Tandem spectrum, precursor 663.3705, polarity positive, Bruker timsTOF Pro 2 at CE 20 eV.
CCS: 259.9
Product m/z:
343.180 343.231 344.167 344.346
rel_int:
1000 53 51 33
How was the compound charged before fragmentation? [2M+Na]+. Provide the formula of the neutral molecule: C18H25FN2O2.
